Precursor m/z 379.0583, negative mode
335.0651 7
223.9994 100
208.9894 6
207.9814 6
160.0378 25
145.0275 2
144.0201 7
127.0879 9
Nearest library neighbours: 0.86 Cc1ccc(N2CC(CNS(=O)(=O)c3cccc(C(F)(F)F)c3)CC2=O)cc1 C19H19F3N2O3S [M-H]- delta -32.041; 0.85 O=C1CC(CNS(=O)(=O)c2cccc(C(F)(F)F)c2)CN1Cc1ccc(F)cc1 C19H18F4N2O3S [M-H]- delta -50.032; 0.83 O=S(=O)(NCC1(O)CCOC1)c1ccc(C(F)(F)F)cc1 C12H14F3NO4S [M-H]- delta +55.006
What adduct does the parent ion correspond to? [M-H]-
Which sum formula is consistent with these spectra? C14H15F3N2O5S
Fragment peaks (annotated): 335.0651 C13H14F3N2O3S-, 144.0201 C7H3F3-, 127.0879 C6H11N2O-
Groups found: carboxylic acid, lactam, sulfonamide, benzene ring, trifluoromethyl
Which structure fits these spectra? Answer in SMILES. CC1(CNS(=O)(=O)c2ccc(C(=O)O)c(C(F)(F)F)c2)CCC(=O)N1
Instrument: Bruker timsTOF Pro 2
CE: 40 eV
Collision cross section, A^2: 182.2
